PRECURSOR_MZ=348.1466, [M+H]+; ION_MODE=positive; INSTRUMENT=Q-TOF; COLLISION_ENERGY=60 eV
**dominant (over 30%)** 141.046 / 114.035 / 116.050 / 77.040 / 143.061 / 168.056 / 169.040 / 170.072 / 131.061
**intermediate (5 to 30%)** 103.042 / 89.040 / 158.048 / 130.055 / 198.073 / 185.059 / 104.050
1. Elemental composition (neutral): C19H17N5O2
2. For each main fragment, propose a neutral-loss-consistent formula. 158.048 C7H4N5+; 89.040 C7H5+; 77.040 C6H5+
3. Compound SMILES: O=c1c2nnn(-c3ccccc3)c2ncn1CCCOc1ccccc1
